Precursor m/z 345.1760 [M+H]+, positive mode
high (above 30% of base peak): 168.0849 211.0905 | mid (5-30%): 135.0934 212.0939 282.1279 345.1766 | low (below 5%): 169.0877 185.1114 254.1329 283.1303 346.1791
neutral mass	344.1682
formula	C15H25FN4O2S
fragments	282.1279 C13H20N3O2S+; 211.0905 C10H15N2OS+; 135.0934 C5H12FN2O+
name	2-({[1-(4-tert-butyl-1,3-thiazol-2-yl)ethyl]carbamoyl}amino)-N-(2-fluoroethyl)propanamide
smiles	N(C(=O)NC(C)c1nc(C(C)(C)C)cs1)C(C)C(=O)NCCF
instrument	Bruker timsTOF Pro 2
collision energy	20 eV
ccs	184.4
